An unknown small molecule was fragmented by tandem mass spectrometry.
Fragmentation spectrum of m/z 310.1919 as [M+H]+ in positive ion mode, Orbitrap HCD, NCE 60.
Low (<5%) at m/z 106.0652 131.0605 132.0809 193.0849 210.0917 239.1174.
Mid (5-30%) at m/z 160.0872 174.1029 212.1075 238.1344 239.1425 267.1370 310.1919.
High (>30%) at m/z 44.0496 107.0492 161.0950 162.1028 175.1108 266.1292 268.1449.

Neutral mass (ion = [M+H]+): 310.1919 - 1.0073 = 309.1846 Da.
Got 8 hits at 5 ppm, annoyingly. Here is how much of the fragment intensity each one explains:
C11H25ClFN7 +0.7 ppm, 65%
C19H23N3O +1.7 ppm, 99%
C9H21F2N9O +2.9 ppm, 73%
Fragments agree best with C19H23N3O, which has 10 rings plus double bonds and a +1.7 ppm error.
Assigned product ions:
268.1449 C16H18N3O+, loss of propene (C3H6)
267.1370 C16H17N3O+, loss of C3H7
266.1292 C16H16N3O+, loss of C3H8
238.1344 C15H16N3+, loss of C4H8O
174.1029 C10H12N3+, loss of C9H12O
162.1028 C9H12N3+, loss of C10H12O
160.0872 C9H10N3+, loss of C10H14O
107.0492 C7H7O+, loss of C12H17N3; hydroxybenzyl
44.0496 C2H6N+, loss of C17H18N2O
Fragments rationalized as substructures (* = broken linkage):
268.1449 *Oc1ccc(Cc2ccc(NC3=NCCN3)cc2)cc1
267.1370 *Oc1ccc(Cc2ccc(NC3=NCCN3)cc2)cc1
266.1292 *Oc1ccc(Cc2ccc(NC3=NCCN3)cc2)cc1
174.1029 *Cc1ccc(NC2=NCCN2)cc1
Compound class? Benzene and substituted derivatives / Diphenylmethanes
Verdict: CC(C)Oc1ccc(Cc2ccc(NC3=NCCN3)cc2)cc1 (formula C19H23N3O).
